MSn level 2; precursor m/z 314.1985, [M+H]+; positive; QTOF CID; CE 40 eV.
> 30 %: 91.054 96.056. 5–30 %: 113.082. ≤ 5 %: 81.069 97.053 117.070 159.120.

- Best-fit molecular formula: C17H23N5O
- Connectivity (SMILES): CC(NC(=O)NC(c1ccccc1)C1CCCC1)c1nc[nH]n1
